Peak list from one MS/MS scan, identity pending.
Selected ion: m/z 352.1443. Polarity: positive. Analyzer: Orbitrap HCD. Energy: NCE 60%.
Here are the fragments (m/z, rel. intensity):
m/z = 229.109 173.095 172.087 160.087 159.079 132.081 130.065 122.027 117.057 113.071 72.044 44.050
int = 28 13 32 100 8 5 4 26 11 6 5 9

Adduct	[M+H]+
Neutral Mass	351.1365
Fragments	229.109 C12H13N4O+, 172.087 C10H10N3+, 160.087 C9H10N3+
Formula	C15H21N5O3S
Smiles	Cc1cc(-c2ccncc2)nn1CCNC(=O)CN(C)S(C)(=O)=O
